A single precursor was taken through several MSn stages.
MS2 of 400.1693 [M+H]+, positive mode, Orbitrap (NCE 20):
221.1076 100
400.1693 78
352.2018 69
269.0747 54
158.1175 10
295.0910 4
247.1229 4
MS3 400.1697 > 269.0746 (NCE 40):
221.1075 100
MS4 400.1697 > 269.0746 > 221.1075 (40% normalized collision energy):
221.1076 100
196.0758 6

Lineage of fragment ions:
C21H26N3O3S+ -(C6H13NO2)-> C15H13N2OS+ -(OS)-> C15H13N2+
Based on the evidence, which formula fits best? C21H25N3O3S. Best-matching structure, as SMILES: [O-][S+]1c2ccccc2N=C(N2CCN(CCOCCO)CC2)c2ccccc21. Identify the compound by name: Quetiapine Sulfoxide.
